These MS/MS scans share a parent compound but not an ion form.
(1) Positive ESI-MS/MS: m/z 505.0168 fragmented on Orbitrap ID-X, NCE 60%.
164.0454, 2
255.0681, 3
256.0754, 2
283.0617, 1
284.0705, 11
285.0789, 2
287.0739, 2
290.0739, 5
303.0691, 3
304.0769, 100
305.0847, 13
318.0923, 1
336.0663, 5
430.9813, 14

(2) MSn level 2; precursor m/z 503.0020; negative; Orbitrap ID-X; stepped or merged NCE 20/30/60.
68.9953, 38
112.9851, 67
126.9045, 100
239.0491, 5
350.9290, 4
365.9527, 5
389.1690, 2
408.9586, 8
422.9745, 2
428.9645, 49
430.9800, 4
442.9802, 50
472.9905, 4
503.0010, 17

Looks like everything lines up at 504.0095 from 505.0168 as [M+H]+, 504.0093 from 503.0020 as [M-H]- neutral.
Formula: C17H15F2IN4O4
Fragments: from the [M+H]+ precursor, 430.9813 C14H10F2IN4O2+; 305.0847 C14H11F2N4O2+
Smiles: Cn1c(=O)c(F)c(Nc2ccc(I)cc2F)c2c(=O)n(CC(O)CO)cnc21
